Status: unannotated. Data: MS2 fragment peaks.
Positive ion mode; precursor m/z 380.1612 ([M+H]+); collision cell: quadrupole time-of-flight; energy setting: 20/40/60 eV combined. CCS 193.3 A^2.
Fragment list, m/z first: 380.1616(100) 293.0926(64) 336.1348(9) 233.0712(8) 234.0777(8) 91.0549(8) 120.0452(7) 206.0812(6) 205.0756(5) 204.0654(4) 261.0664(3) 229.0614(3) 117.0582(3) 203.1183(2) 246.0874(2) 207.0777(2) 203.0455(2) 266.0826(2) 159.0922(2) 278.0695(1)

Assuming [M+H]+, subtracting the adduct gives 380.1612 - 1.0073 = 379.1539 Da for the neutral.
93 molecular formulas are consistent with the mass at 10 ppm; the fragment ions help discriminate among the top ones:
C21H21N3O4 +1.9 ppm, 100%
C19H26NO5P -2.5 ppm, 96%
C15H22N7O3P +4.6 ppm, 99%
Tied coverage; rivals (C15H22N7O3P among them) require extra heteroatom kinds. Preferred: C21H21N3O4, +1.9 ppm, RDBE 13.
The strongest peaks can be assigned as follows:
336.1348 C19H18N3O3+, loss of C2H4O
293.0926 C17H13N2O3+, loss of morpholine (C4H9NO)
261.0664 C16H9N2O2+, loss of C5H13NO2
233.0712 C15H9N2O+, loss of C6H13NO3
229.0614 C12H9N2O3+, loss of C9H13NO
205.0756 C14H9N2+, loss of C7H13NO4
91.0549 C7H7+, loss of C14H15N3O4
Which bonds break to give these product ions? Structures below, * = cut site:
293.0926 *c1nc2cc(C(=O)OC)ccc2c(=O)n1-c1cccc(C)c1
261.0664 *C(=O)c1ccc2c(=O)n(-c3cccc(C)c3)c(*)nc2c1
233.0712 *c1ccc2c(=O)n(-c3cccc(C)c3)c(*)nc2c1
91.0549 *c1cccc(C)c1
The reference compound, COC(=O)c1ccc2c(=O)n(-c3cccc(C)c3)c(N3CCOCC3)nc2c1, has the formula C21H21N3O4.
